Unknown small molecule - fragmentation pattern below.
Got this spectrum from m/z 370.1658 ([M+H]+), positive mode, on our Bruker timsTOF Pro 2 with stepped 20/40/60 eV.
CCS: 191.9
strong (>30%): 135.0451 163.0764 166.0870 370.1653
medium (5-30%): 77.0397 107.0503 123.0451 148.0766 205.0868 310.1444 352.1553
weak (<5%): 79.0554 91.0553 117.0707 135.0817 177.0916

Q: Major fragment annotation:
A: 352.1553 C21H22NO4+, 205.0868 C12H13O3+, 166.0870 C9H12NO2+, 163.0764 C10H11O2+, 148.0766 C9H10NO+, 135.0451 C8H7O2+, 107.0503 C7H7O+, 77.0397 C6H5+
Q: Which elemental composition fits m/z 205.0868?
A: C12H13O3+
Q: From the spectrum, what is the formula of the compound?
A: C21H23NO5
Q: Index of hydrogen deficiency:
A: 11
Q: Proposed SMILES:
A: CN(Cc1ccc(C(=O)O)cc1)C(=O)CCc1ccc2c(c1)OCCCO2
